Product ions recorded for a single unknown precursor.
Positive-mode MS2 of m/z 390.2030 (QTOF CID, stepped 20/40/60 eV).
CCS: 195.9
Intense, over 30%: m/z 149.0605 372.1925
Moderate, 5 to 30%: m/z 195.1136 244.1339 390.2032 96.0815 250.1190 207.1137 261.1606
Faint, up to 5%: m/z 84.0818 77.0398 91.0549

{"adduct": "[M+H]+", "formula": "C20H27N3O5", "smiles": "O=C1NCCC1C(=O)NCC1(O)CCN(C(=O)c2occ3c2CCCC3)CC1"}
